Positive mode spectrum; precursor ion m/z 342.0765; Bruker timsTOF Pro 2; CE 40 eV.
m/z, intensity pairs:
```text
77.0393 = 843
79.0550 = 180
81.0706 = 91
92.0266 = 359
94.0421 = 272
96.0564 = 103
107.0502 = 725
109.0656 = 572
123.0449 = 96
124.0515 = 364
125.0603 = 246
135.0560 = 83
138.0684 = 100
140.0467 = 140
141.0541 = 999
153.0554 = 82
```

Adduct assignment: [M+H]+
Determine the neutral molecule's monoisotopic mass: 341.0682
Best-matching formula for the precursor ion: C13H16N3O6S+
Which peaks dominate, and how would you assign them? 125.0603 C7H9O2+; 124.0515 C5H6N3O+; 109.0656 C7H9O+; 107.0502 C7H7O+; 77.0393 C6H5+
What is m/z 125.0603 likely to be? C7H9O2+
What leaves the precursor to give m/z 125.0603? C6H7N3O4S
Any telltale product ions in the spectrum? 77.0393 = phenyl
Give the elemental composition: C13H15N3O6S
What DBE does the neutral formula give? 8
Groups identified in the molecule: carboxylic acid; methoxy; aniline nitrogen; sulfonamide; benzene ring; pyrazole
SMILES: COc1ccc(OC)c(S(=O)(=O)Nc2cc(C(=O)O)n(C)n2)c1
